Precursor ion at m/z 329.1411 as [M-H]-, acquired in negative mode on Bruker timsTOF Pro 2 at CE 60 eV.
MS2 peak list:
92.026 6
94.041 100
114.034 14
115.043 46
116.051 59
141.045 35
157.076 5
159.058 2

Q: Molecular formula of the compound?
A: C20H18N4O
Q: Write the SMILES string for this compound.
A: O=C(NCc1nccn1Cc1ccccc1)c1cccc2cc[nH]c12
